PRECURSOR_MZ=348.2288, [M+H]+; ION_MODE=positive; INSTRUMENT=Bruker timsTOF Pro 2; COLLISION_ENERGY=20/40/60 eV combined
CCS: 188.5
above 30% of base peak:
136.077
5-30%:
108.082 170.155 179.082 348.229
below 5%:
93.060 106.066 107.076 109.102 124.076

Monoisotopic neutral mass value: 347.2209. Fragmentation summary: 179.082 C9H11N2O2+, 170.155 C10H20NO+, 136.077 C8H10NO+. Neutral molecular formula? C19H29N3O3. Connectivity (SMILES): Cc1ccc(CNC(=O)N2CC3(CCOCC3)C2C(C)C)c(=O)n1C.
